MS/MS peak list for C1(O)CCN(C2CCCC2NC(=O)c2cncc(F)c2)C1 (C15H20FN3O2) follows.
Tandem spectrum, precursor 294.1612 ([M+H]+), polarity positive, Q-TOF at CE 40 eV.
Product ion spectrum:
30-100% at m/z 96.0249 [C5H3FN+] 124.0198 [C6H3FNO+] 141.0464 [C6H6FN2O+].
5-30% at m/z 67.0544 [C5H7+] 88.0763 [C4H10NO+] 154.1236 [C9H16NO+] 207.0929 [C11H12FN2O+].
0-5% at m/z 70.0651 [C4H8N+] 98.0404 [C5H5FN+].
